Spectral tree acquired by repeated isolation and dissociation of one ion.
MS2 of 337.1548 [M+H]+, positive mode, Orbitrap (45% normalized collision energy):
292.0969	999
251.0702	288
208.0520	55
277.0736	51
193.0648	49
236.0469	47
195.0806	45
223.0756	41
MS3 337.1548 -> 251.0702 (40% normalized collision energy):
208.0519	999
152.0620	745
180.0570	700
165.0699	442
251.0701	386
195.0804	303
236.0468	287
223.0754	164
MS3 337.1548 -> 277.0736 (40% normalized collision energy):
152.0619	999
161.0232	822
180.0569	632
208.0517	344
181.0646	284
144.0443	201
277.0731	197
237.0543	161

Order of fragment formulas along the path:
C20H21N2O3+ -(C4H10N2)-> C16H11O3+
C20H21N2O3+ -(C3H10N)-> C17H11NO3+
Formula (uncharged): C20H20N2O3. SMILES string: COc1ccc2occ(C(=O)c3ccc(N=C(C)N(C)C)cc3)c2c1.
